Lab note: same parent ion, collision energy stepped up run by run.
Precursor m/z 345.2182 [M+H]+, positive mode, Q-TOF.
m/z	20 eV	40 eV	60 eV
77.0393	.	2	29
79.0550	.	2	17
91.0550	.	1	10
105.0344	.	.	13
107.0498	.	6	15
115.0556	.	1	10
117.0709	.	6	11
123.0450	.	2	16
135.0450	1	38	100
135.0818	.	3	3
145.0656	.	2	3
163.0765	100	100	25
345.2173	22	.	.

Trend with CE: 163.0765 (C10H11O2+) dominant early, 135.0450 (C8H7O2+) dominant late.
1. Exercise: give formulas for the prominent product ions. 163.0765 C10H11O2+, 135.0450 C8H7O2+, 123.0450 C7H7O2+, 117.0709 C9H9+, 115.0556 C9H7+, 107.0498 C7H7O+, 105.0344 C7H5O+, 79.0550 C6H7+
2. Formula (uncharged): C20H28N2O3
3. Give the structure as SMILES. C1COc2cccc(CNC3CCN(C(=O)C4CCCC4)C3)c2OC1
